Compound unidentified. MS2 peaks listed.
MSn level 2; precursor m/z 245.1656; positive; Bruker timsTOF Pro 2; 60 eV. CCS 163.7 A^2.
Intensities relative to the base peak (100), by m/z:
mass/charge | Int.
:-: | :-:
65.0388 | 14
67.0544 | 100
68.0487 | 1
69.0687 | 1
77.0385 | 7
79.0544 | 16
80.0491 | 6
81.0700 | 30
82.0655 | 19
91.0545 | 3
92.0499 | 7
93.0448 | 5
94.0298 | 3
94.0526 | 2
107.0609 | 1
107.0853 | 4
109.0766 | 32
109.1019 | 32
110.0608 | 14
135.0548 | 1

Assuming [M+H]+, what neutral mass results? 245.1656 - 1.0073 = 244.1583 Da.
6 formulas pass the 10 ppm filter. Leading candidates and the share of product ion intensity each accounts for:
C12H21FN2O2 -1.6 ppm, 86%
C15H20N2O +3.1 ppm, 91%
C13H25O2P -3.7 ppm, 65%
C8H17FN8 +9.4 ppm, 90%
Candidates C15H20N2O and C8H17FN8 explain the spectrum equally; C15H20N2O is correct (+3.1 ppm, RDBE 7).
Proposed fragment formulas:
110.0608 C6H8NO+, loss of C9H13N
109.1019 C8H13+, loss of C7H8N2O
109.0766 C6H9N2+, loss of C9H12O
82.0655 C5H8N+, loss of C10H13NO
81.0700 C6H9+, loss of C9H12N2O
79.0544 C6H7+, loss of C9H14N2O
67.0544 C5H7+, loss of C10H14N2O
Identified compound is N-(6-methylpyridin-3-yl)-octahydropentalene-3a-carboxamide; C15H20N2O; Cc1ccc(NC(=O)C23CCCC2CCC3)cn1
